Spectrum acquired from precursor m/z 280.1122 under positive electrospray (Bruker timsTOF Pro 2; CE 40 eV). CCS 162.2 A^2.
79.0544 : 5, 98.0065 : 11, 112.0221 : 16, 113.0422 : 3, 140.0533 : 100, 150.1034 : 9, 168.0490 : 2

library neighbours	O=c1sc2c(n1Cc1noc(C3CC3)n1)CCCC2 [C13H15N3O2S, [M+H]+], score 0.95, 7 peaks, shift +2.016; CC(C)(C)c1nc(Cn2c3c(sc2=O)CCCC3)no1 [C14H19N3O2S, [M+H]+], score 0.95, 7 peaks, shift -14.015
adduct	[M+H]+
neutral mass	279.1041
candidate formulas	C13H17N3O2S (+2.8 ppm), C9H17N3O7 (-6.2 ppm), C15H15F2NO2 (-7.7 ppm), C14H18NO3P (+8.9 ppm); 24 CHNOPSFCl formulas within 10 ppm
formula	C13H17N3O2S
fragments	140.0533 C7H10NS+; 112.0221 C5H6NS+; 98.0065 C4H4NS+
groups	thiazole
smiles	CC(C)c1nc(Cn2c3c(sc2=O)CCCC3)no1
name	3-{[5-(propan-2-yl)-1,2,4-oxadiazol-3-yl]methyl}-2,3,4,5,6,7-hexahydro-1,3-benzothiazol-2-one
